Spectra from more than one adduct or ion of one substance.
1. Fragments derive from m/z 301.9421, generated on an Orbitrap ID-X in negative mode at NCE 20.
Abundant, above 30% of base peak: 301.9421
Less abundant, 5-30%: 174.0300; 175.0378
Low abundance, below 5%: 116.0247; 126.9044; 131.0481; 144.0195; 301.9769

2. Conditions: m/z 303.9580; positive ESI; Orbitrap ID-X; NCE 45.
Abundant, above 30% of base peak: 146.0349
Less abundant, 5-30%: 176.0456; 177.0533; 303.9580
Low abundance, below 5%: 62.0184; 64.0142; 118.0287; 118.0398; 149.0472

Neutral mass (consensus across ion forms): 302.9494 from 301.9421 as [M-H]-, 302.9507 from 303.9580 as [M+H]+
Formula	C8H6IN3O2
Fragments	from the [M+H]+ precursor, 177.0533 C8H7N3O2+; 176.0456 C8H6N3O2+; 146.0349 C7H4N3O+
Smiles	[nH]1nc2ncc(C(=O)OC)cc2c1I
Name	METHYL 3-IODO-1H-PYRAZOLO[3,4-B]PYRIDINE-5-CARBOXYLATE
